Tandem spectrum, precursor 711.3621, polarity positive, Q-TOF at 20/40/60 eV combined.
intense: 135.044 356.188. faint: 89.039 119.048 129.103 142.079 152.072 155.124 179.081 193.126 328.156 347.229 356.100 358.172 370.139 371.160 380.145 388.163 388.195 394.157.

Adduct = [2M+H]+
Neutral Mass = 355.1784
Formula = C21H25NO4
Fragments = 356.188 C21H26NO4+; 135.044 C8H7O2+
Rdbe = 10
Groups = amide; alcohol; benzene ring
Smiles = CCOc1cc2c(cc1OCC)CN(C(=O)c1cccc(CO)c1)CC2
